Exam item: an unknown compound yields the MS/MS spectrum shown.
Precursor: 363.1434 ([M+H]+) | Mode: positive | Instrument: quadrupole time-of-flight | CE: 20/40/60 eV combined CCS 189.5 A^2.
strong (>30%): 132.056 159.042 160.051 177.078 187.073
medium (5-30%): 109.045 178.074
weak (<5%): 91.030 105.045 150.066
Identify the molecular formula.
C18H17F3N4O
Can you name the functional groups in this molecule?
amide; benzene ring; pyridine; imidazole; trifluoromethyl
Proposed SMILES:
Cn1cnc2c(C(=O)NC(C)(C)c3ccc(C(F)(F)F)cc3)ccnc21
